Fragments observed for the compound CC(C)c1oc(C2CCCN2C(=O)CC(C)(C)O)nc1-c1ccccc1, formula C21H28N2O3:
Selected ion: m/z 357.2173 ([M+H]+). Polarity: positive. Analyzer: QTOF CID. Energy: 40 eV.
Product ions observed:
<83.0503, 4>;<143.0863, 5>;<160.1128, 11>;<188.1079, 19>;<212.1443, 5>;<228.1389, 3>;<240.1388, 100>;<283.1452, 8>
